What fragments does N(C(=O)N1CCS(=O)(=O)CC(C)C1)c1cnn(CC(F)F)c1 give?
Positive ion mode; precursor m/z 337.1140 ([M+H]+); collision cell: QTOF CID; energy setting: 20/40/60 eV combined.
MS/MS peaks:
strong (30-100%): [164.074 [C6H14NO2S+] 174.048 [C6H6F2N3O+] 190.054 [C7H12NO3S+] 337.114 [C12H19F2N4O3S+]]
medium (5-30%): [81.001 [CH5O2S+] 84.025 99.036 110.061 111.036 [C5H4FN2+] 135.047 [C5H11O2S+] 154.041 [C6H5FN3O+] 166.070]
weak (0-5%): [82.065 [C5H8N+] 126.046 [C5H5FN3+] 127.032 136.007 [C3H6NO3S+]]
